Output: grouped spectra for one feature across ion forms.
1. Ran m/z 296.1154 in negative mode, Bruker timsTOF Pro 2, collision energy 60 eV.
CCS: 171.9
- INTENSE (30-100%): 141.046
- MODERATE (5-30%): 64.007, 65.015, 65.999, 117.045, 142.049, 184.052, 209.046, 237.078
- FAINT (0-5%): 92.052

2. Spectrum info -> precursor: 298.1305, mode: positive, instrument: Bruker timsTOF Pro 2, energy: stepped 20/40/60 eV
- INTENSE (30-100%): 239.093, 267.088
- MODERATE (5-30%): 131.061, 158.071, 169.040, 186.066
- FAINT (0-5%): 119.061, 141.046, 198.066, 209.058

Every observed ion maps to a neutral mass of 297.1227 from 296.1154 as [M-H]-, 297.1232 from 298.1305 as [M+H]+.
FORMULA: C15H15N5O2
FRAGMENTS: from the [M+H]+ precursor, 267.088 C14H11N4O2+; 239.093 C13H11N4O+
SMILES: CNC(=O)CCc1nc2c(cnn2-c2ccccc2)c(=O)[nH]1
